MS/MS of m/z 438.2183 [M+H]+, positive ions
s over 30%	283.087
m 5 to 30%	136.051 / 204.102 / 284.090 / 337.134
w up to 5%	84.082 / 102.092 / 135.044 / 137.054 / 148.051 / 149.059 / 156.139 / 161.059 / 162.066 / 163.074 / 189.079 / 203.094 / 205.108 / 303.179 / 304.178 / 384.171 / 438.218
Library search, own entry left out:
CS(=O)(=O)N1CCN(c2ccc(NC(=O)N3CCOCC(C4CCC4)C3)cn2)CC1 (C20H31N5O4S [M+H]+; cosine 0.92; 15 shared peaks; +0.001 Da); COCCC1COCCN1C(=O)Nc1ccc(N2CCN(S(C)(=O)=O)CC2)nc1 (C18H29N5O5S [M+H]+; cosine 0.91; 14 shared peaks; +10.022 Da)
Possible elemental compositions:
C20H31N5O4S (+3.1 ppm), C15H31F4N5O3S (+6.1 ppm), C21H32N3O5P (+7.0 ppm), C24H23N9 (+7.7 ppm); 120 CHNOPSFCl formulas within 10 ppm
Molecular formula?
C20H31N5O4S
Best-matching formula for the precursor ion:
C20H32N5O4S+
Top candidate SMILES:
C1CCC(OCC2CC2)CN1C(=O)Nc1ccc(N2CCN(S(C)(=O)=O)CC2)nc1
Instrument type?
Bruker timsTOF Pro 2
CE:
40 eV
Collision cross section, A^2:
208.3
